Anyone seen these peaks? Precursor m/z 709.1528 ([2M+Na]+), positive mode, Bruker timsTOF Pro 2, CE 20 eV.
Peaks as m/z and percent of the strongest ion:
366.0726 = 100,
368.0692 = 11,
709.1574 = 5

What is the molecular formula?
C14H18FN3O2S2
Rings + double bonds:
7
